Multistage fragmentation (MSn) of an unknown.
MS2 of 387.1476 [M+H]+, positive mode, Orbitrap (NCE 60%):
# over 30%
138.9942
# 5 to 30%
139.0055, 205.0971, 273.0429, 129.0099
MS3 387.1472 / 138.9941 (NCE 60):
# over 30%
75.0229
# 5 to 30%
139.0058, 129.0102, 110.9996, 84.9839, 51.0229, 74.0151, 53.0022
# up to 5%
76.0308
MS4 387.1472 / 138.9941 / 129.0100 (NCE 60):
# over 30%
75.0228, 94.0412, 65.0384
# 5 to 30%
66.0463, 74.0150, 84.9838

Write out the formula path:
C21H24ClN2O3+, minus C14H20N2O2 gives C7H4ClO+
Q: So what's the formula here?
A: C21H23ClN2O3
Q: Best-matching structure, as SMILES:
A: c1c(NC(=O)c2ccc(Cl)cc2)ccc2c1N(CCC)C(=O)C(C)(C)CO2
